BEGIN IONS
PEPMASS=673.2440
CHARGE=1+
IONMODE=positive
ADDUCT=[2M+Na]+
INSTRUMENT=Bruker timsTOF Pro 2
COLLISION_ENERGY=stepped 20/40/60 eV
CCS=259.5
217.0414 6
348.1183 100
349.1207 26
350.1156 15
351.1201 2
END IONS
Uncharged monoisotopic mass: 325.1283
Which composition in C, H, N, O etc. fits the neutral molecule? C15H23N3OS2
Give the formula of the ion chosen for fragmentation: C30H46N6NaO2S4+
Groups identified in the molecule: urea; thioether; thiazole
Connectivity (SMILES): Cc1cnc(C(NC(=O)N2CCSC(C)C2C)C2CC2)s1
Which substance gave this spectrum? N-[cyclopropyl(5-methyl-1,3-thiazol-2-yl)methyl]-2,3-dimethylthiomorpholine-4-carboxamide
